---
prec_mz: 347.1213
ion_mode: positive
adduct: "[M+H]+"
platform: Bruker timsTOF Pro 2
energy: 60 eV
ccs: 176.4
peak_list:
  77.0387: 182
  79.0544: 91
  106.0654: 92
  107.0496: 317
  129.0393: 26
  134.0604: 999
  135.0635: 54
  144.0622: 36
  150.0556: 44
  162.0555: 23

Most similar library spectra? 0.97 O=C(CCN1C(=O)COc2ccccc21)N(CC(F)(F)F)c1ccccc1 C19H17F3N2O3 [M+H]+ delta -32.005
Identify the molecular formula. C18H16F2N2O3
Telltale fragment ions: 77.0387 = phenyl
Which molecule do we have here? N-(2,5-difluorophenyl)-N-methyl-3-(3-oxo-3,4-dihydro-2H-1,4-benzoxazin-4-yl)propanamide
Annotation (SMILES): CN(C(=O)CCN1C(=O)COc2ccccc21)c1cc(F)ccc1F
